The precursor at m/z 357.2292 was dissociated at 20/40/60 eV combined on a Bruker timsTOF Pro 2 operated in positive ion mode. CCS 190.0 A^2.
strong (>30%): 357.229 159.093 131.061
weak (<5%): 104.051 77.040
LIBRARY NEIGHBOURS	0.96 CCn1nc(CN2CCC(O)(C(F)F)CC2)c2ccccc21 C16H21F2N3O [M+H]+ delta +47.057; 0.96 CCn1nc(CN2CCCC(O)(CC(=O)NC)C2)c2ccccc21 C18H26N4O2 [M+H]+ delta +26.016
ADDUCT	[M+H]+
NEUTRAL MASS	356.2212
CANDIDATE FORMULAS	C13H28N10S (0.0 ppm), C20H28N4O2 (+2.0 ppm), C12H32N6O4S (+3.8 ppm), C13H33FN6S2 (+7.6 ppm); 35 CHNOPSFCl formulas within 10 ppm
FORMULA	C20H28N4O2
FRAGMENTS	159.093 C10H11N2+, 131.061 C8H7N2+, 104.051 C7H6N+
DIAGNOSTIC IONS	77.040 = phenyl
GROUPS	amide; tertiary amine; benzene ring; piperidine; morpholine; pyrazole
SMILES	CCn1nc(CN2CCCC(C(=O)N3CCOCC3)C2)c2ccccc21
